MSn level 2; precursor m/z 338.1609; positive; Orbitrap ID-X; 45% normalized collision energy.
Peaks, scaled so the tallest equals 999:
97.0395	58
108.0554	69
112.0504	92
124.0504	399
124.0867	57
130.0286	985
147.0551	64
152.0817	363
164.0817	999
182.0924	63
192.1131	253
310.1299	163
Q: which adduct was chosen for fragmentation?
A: [M+H]+
Q: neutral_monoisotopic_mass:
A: 337.1539
Q: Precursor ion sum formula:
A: C18H20N5O2+
Q: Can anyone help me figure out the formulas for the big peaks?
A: 192.1131 C10H14N3O+; 164.0817 C8H10N3O+; 152.0817 C7H10N3O+; 130.0286 C8H4NO+; 124.0504 C5H6N3O+
Q: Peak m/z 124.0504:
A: C5H6N3O+
Q: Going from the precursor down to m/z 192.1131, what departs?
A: C8H6N2O
Q: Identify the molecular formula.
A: C18H19N5O2
Q: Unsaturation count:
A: 12
Q: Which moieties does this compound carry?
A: amide, nitrile, benzene ring, pyrrolidine
Q: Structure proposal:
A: c1(C(=O)NC2CCN(c3nccnc3OCC)C2)ccc(C#N)cc1
Q: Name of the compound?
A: 4-CYANO-N-[1-(3-ETHOXYPYRAZIN-2-YL)PYRROLIDIN-3-YL]BENZAMIDE
